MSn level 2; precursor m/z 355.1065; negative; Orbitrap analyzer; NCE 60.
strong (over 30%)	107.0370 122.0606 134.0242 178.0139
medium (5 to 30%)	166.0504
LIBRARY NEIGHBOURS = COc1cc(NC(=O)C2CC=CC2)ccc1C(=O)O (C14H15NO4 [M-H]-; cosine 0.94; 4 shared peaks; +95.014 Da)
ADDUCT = [M+Cl]-
FORMULA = C16H20N2O5
FRAGMENTS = 178.0139 C8H4NO4-, 166.0504 C8H8NO3-, 134.0242 C7H4NO2-, 122.0606 C7H8NO-
RDBE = 8
SMILES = COc1cc(NC(=O)CN2CCCCCC2=O)ccc1C(=O)O
